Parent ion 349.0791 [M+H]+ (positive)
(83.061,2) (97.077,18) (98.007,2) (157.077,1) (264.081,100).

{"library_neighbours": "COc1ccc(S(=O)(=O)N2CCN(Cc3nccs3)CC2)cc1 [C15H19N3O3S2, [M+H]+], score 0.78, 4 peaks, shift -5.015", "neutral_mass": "348.0715", "formula": "C15H16N4O2S2", "fragments": "264.081 C12H14N3O2S+; 97.077 C5H9N2+", "groups": "tertiary amine, nitrile, sulfonamide, benzene ring, piperazine, thiazole", "smiles": "N#Cc1ccccc1S(=O)(=O)N1CCN(Cc2nccs2)CC1", "name": "2-({4-[(1,3-thiazol-2-yl)methyl]piperazin-1-yl}sulfonyl)benzonitrile", "instrument": "Bruker timsTOF Pro 2", "collision_energy": "40 eV", "ccs": "176.9"}
